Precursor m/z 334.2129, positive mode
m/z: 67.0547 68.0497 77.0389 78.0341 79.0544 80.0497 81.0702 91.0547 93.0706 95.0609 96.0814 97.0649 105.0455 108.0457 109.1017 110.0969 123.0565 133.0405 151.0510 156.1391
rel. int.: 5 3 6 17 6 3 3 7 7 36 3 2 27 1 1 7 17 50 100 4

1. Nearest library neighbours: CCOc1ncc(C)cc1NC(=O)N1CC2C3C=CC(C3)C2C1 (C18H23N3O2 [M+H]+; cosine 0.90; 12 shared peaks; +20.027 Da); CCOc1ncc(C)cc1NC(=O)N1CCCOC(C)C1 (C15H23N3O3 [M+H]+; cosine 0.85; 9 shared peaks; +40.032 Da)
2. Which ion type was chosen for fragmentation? [M+H]+
3. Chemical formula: C18H27N3O3
4. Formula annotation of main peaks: 151.0510 C7H7N2O2+, 133.0405 C7H5N2O+, 123.0565 C6H7N2O+, 105.0455 C6H5N2+, 95.0609 C5H7N2+
5. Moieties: urea, pyridine, piperidine
6. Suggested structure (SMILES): CCOc1ncc(C)cc1NC(=O)N1CCCC2(CCOCC2)C1
7. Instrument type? Bruker timsTOF Pro 2
8. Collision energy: 60 eV
9. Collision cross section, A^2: 184.5
